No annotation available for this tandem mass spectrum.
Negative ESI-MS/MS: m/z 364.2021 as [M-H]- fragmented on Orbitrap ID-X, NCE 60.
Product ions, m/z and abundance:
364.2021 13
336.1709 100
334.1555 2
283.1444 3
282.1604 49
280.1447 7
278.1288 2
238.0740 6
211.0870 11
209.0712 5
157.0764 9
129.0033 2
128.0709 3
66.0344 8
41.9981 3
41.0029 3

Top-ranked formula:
C22H27N3O2
Identified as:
N-[5-(AZEPANE-1-CARBONYL)-2-METHYLQUINOLIN-7-YL]CYCLOBUTANECARBOXAMIDE
Proposed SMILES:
Cc1ccc2c(C(=O)N3CCCCCC3)cc(NC(=O)C3CCC3)cc2n1
